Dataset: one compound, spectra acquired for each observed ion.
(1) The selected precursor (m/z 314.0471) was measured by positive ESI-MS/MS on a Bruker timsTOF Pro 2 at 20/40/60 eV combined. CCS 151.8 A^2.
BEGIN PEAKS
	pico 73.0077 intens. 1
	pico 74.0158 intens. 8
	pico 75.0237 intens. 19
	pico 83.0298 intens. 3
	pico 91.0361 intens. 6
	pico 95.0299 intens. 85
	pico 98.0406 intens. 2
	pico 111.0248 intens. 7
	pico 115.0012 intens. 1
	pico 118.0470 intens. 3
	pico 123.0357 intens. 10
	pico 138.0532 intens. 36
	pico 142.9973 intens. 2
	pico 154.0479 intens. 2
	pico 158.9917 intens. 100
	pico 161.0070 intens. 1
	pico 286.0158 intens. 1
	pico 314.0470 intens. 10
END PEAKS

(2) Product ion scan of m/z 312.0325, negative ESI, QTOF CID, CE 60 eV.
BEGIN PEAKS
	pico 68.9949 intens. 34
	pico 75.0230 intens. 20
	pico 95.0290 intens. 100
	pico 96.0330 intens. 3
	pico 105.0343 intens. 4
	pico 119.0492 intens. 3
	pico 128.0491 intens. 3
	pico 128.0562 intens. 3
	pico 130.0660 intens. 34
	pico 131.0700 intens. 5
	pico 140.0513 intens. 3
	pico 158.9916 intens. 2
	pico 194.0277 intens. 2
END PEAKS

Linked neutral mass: 313.0398 from 314.0471 as [M+H]+, 313.0398 from 312.0325 as [M-H]-
FORMULA: C11H11F4NO3S
FRAGMENTS: from the [M+H]+ precursor, 138.0532 C5H7F3N+, 123.0357 C3H9NO2S+, 118.0470 C5H6F2N+, 91.0361 C4H5F2+
SMILES: S(=O)(=O)(NC1(C(F)(F)F)CCOC1)c1ccccc1F
NAME: 2-fluoro-N-[3-(trifluoromethyl)oxolan-3-yl]benzene-1-sulfonamide
